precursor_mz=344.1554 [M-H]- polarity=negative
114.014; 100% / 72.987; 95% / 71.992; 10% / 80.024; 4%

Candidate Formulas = C11H22F3N5O4 (+0.8 ppm), C17H23N5OS (+1.0 ppm), C14H30ClFNO3P (-2.6 ppm), C18H24N3O2P (+6.0 ppm); 46 CHNOPSFCl formulas within 10 ppm
Formula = C17H23N5OS
Fragments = 114.014 C3H4N3S-
Rdbe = 9
Smiles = Cc1nnc(NC(=O)NC2CCN(CCc3ccccc3)CC2)s1
Name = 3-(5-methyl-1,3,4-thiadiazol-2-yl)-1-[1-(2-phenylethyl)piperidin-4-yl]urea
Instrument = Bruker timsTOF Pro 2
Collision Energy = 60 eV
Ccs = 199.3
